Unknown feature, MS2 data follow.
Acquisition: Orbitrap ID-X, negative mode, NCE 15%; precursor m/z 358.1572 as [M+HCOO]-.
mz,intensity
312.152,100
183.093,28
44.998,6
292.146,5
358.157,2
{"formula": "C18H20FN3O", "smiles": "Cc1cc(NC(=O)NC2CC(C)(F)C2)ccc1-c1ccncc1"}
